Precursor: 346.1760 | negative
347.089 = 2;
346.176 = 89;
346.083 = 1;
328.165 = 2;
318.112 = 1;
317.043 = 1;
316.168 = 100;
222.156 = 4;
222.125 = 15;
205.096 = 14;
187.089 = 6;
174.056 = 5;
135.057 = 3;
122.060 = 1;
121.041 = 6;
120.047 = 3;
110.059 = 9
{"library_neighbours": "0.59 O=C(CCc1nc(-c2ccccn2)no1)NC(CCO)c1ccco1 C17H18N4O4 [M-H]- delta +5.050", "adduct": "[M-H]-", "neutral_mass": "347.1845", "formula": "C18H25N3O4", "fragments": "316.168 C17H22N3O3-, 222.125 C11H16N3O2-, 187.089 C11H11N2O-, 174.056 C10H8NO2-, 121.041 C6H5N2O-", "smiles": "O=C(CC1=CCOCC1)NCC1CC(c2nc(C3CC3)no2)CC1O", "instrument": "Bruker timsTOF Pro 2", "collision_energy": "20/40/60 eV combined", "ccs": "193.9"}
